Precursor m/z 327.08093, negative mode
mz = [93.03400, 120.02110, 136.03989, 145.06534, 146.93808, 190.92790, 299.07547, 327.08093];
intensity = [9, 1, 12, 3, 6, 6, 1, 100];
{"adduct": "[M-H]-", "formula": "C17H16N2O3S", "smiles": "O=C(NN=Cc1cccc(OC2CSC2)c1)c1ccccc1O", "instrument": "Orbitrap ID-X", "collision_energy": "NCE 20%"}
